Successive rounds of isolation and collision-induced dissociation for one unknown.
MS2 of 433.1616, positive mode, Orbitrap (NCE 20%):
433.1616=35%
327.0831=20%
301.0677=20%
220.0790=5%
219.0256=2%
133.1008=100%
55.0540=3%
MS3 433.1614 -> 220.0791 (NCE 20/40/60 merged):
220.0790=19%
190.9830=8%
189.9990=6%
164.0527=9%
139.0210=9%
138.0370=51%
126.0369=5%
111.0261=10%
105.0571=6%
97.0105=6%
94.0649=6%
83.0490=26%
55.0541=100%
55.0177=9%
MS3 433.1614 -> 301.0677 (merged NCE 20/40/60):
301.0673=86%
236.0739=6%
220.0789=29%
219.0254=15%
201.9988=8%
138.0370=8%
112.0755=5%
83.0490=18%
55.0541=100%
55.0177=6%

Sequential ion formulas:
C22H29N2O3S2+ -(C10H15NO2S)-> C12H14NOS+
C22H29N2O3S2+ -(C10H12)-> C12H17N2O3S2+
{"adduct": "[M+H]+", "formula": "C22H28N2O3S2", "smiles": "CCc1ccc(C(C)NS(=O)(=O)c2cc3c(s2)CCN(C(=O)C2CCC2)C3)cc1", "name": "5-CYCLOBUTANECARBONYL-N-[1-(4-ETHYLPHENYL)ETHYL]-4H,5H,6H,7H-THIENO[3,2-C]PYRIDINE-2-SULFONAMIDE"}
